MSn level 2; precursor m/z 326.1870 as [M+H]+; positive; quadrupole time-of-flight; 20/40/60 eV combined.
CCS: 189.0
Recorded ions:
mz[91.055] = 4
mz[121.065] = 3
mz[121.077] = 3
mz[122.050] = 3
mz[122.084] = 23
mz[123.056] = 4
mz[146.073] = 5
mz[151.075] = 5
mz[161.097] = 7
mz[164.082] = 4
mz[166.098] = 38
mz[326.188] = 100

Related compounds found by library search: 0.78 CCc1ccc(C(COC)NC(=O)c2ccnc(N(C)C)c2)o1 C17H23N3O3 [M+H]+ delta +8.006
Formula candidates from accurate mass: C19H23N3O2 (+2.1 ppm), C17H28NO3P (-2.9 ppm), C16H27N3O2S (-8.2 ppm), C13H28ClN3O4 (+8.9 ppm), C12H28N3O5P (+9.4 ppm); 27 CHNOPSFCl formulas within 10 ppm
What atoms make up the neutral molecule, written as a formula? C19H23N3O2
What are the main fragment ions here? 166.098 C8H12N3O+, 161.097 C11H13O+, 146.073 C8H8N3+, 123.056 C6H7N2O+, 122.084 C7H10N2+
Substructure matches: amide; methoxy; benzene ring; pyridine
Translate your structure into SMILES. N(C)(C)c1cc(C(=O)NC(c2ccc(OC)cc2)C2CC2)ccn1
